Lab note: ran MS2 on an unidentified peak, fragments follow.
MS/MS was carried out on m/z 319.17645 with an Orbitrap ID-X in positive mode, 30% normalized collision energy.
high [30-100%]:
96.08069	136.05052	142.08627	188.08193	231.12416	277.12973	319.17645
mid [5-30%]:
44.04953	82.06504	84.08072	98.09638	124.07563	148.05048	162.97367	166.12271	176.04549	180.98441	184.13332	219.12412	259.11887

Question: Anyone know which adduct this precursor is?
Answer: [M+H]+
Question: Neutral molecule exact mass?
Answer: 318.1692
Question: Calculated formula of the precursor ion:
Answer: C16H23N4O3+
Question: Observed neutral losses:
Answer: C3H6 (propene) to 277.12973
Question: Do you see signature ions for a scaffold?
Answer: 84.08072 = tetrahydropyridinium (piperidine type)
Question: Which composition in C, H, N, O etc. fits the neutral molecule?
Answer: C16H22N4O3
Question: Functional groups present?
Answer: amide; pyridine; piperidine; imidazole
Question: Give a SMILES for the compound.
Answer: CCCOCC(=O)N1CCC(n2c(=O)[nH]c3cccnc32)CC1
